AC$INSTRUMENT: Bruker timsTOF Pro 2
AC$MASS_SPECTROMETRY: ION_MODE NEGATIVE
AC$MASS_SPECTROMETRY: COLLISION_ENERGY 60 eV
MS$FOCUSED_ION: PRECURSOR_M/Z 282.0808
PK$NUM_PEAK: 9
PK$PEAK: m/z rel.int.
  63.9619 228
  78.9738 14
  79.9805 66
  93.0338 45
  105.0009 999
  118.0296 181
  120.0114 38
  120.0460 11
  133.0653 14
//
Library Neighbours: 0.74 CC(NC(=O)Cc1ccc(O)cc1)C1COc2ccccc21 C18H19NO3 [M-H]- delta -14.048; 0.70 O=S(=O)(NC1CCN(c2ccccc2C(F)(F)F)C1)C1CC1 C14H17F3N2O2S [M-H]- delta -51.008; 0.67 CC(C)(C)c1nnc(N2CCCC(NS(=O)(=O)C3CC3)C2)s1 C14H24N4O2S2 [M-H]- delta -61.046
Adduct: [M-H]-
Neutral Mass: 283.0878
Formula: C13H17NO4S
Precursor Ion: C13H16NO4S-
Fragments: 118.0296 C7H4NO-; 105.0009 C3H5O2S-; 63.9619 O2S-
Groups: alcohol; sulfonamide; benzene ring
Smiles: C1(CO)COc2ccccc2C1NS(=O)(=O)C1CC1
